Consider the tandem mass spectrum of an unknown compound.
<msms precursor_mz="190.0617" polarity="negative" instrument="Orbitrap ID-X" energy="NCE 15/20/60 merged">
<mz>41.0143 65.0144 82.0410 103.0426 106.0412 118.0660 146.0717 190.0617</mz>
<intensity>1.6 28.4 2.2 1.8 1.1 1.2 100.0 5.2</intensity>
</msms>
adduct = [M-H]-
neutral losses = CO2 (carbon dioxide) to 146.0717
formula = C9H9N3O2
smiles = n1c(C)c(C(=O)O)c(C)n2nccc12
